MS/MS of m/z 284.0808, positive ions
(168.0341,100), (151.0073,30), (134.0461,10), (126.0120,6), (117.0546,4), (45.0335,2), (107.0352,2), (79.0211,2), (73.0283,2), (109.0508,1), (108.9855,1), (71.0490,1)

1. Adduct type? [M+H]+
2. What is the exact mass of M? 283.0739
3. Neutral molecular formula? C10H13N5O3S
4. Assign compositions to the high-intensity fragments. 168.0341 C5H6N5S+, 151.0073 C5H3N4S+, 134.0461 C5H4N5+, 117.0546 C5H9O3+
5. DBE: 7
6. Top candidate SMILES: C1C(O)C(CO)OC1n1cnc2c(S)nc(N)nc21
7. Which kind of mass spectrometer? Orbitrap ID-X
8. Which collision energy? merged NCE 15/20/60
